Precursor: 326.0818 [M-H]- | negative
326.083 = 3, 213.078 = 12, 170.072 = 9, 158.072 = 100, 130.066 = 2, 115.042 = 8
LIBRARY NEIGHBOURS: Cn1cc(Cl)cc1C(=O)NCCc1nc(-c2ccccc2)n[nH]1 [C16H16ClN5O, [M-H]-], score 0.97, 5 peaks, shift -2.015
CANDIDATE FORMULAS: C16H14ClN5O (+1.2 ppm), C22H11F2N (+9.5 ppm), C9H18F4NO5P (+9.8 ppm); 71 CHNOPSFCl formulas within 10 ppm
FORMULA: C16H14ClN5O
FRAGMENTS: 213.078 C11H9N4O-; 170.072 C10H8N3-; 158.072 C9H8N3-
SMILES: O=C(NCCc1nc(-c2ccccc2)n[nH]1)c1ccc(Cl)cn1
INSTRUMENT: Bruker timsTOF Pro 2
COLLISION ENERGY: 40 eV
CCS: 191.1
